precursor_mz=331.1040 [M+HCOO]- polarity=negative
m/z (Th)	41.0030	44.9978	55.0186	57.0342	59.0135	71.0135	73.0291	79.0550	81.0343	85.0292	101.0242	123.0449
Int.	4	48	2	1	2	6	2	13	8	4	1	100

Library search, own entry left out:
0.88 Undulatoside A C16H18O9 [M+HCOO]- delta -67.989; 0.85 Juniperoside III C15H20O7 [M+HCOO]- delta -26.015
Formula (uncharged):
C13H18O7
Composition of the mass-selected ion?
C14H19O9-
Main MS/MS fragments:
123.0449 C7H7O2-, 81.0343 C5H5O-, 79.0550 C6H7-, 71.0135 C3H3O2-, 44.9978 CHO2-
Proposed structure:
Cc1cc(O)cc(OC2OC(CO)C(O)C(O)C2O)c1
Q: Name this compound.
Orcinol glucoside
Most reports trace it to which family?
Hypoxidaceae
MS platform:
Orbitrap ID-X
Which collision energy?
60% (normalized)
